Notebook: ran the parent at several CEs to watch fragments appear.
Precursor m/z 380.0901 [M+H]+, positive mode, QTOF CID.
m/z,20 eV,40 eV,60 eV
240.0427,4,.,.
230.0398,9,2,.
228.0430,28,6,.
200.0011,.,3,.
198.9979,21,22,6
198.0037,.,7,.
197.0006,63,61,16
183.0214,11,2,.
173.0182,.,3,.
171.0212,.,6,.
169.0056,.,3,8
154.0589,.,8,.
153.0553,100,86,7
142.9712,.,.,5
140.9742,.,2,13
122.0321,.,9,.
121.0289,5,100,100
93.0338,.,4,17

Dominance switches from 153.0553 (C8H9O3+) to 121.0289 (C7H5O2+) across the collision energy range.
- Neutral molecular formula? C18H18ClNO6
- What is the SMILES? COC(=O)c1cc(CN(C)C(=O)c2cc(Cl)c3c(c2)OCCO3)oc1C
